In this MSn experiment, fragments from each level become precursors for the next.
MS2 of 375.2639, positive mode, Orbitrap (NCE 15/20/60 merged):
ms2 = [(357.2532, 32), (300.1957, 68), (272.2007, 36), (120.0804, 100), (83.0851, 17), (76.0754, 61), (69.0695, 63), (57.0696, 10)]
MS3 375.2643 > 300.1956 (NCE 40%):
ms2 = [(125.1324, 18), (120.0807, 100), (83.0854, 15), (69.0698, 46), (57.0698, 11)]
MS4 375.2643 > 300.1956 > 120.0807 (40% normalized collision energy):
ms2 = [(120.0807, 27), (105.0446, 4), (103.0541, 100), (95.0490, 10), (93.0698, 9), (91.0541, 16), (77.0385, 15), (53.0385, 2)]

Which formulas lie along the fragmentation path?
C22H35N2O3+ -(C3H9NO)-> C19H26NO2+ -(C11H16O2)-> C8H10N+
{"adduct": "[M+H]+", "formula": "C22H34N2O3", "smiles": "CC(CO)NC(=O)C(Cc1ccccc1)NC(=O)C1CCC(C(C)C)CC1"}
